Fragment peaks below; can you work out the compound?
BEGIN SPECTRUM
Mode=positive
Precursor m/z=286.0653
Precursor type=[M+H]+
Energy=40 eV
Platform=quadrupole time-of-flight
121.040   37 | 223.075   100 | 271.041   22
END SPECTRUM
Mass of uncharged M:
285.0572
Ion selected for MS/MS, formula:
C14H12N3O2S+
Identify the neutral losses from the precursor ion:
CH3 (a methyl radical) to 271.041
Empirical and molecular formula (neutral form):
C14H11N3O2S
rdbe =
11
Name:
4-[5-(4-methanesulfinylphenyl)-1,2,4-oxadiazol-3-yl]pyridine
Structure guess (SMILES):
CS(=O)c1ccc(-c2nc(-c3ccncc3)no2)cc1
